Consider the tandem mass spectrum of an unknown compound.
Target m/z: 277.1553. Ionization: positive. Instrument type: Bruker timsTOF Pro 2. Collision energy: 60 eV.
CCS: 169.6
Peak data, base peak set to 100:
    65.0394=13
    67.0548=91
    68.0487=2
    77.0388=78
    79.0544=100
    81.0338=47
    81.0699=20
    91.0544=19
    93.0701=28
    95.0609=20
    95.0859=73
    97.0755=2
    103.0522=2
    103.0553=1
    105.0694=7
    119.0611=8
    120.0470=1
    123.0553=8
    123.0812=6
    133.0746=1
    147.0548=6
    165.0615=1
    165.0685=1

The [M+H]+ assignment implies a neutral mass of 277.1553 - 1.0073 = 276.1480 Da.
A 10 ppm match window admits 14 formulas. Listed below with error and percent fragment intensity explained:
C8H20N8OS -0.2 ppm, 96%
C15H20N2O3 +2.3 ppm, 99%
C9H21N6O2P +6.0 ppm, 96%
C8H17FN8O2 +7.9 ppm, 98%
With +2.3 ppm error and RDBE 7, C15H20N2O3 fits the fragments better than the alternatives.
Fragments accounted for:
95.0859 C7H11+, loss of C8H10N2O3
81.0338 C5H5O+, loss of C10H16N2O2
79.0544 C6H7+, loss of C9H14N2O3
77.0388 C6H5+, loss of C9H16N2O3
67.0548 C5H7+, loss of C10H14N2O3
Fragment-to-structure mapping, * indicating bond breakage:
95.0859 *C1C2CCCCC12
79.0544 *C1CCCCC1*
Identification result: methyl 3-{bicyclo[4.1.0]heptane-7-amido}-5-methyl-1H-pyrrole-2-carboxylate (C15H20N2O3) with SMILES COC(=O)c1[nH]c(C)cc1NC(=O)C1C2CCCCC21.
